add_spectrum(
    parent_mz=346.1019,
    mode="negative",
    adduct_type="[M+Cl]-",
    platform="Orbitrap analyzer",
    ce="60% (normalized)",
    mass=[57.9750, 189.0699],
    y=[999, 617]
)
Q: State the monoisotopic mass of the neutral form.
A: 311.1322
Q: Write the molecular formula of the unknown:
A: C19H18FNO2
